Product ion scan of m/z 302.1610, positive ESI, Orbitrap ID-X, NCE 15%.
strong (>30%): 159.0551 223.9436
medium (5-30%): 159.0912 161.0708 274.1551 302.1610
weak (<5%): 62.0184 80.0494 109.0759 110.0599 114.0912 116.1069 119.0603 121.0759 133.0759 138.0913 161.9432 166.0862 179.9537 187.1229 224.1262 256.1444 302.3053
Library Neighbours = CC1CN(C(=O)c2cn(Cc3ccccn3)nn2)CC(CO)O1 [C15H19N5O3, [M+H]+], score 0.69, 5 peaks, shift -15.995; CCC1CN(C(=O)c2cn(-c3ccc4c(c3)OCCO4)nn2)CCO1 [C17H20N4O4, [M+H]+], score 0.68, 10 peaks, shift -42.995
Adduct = [M+H]+
Formula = C15H19N5O2
Precursor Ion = C15H20N5O2+
Rdbe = 9
Groups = amide; pyridine
Smiles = CC1CCOCCN1C(=O)c1cn(Cc2ccccn2)nn1
